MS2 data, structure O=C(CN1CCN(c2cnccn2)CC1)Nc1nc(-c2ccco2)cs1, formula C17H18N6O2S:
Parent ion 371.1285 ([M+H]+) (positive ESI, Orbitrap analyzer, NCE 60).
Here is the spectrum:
Abundant [above 30% of base peak]: 148.087 [C8H10N3+] / 122.071 [C6H8N3+] / 82.065 [C5H8N+]. Less abundant [5-30%]: 162.090 [C8H10N4+] / 177.114 [C9H13N4+] / 98.084 [C5H10N2+] / 70.065 [C4H8N+] / 120.056 [C6H6N3+] / 146.071 [C8H8N3+] / 97.040 [C4H5N2O+] / 134.071 [C7H8N3+] / 56.049 [C3H6N+].
